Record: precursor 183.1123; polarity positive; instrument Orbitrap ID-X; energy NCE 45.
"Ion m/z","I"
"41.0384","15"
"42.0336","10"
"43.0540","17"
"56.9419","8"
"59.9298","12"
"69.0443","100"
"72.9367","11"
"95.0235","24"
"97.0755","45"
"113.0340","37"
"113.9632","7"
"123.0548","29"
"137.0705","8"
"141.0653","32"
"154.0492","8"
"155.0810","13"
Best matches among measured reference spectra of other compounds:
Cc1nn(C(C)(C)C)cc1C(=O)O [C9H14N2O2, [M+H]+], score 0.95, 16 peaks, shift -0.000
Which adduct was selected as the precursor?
[M+H]+
How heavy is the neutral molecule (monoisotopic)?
182.1055
Molecular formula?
C9H14N2O2
Annotated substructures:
carboxylic acid, pyrazole
Assigned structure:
CCn1cc(C(=O)O)c(C(C)C)n1
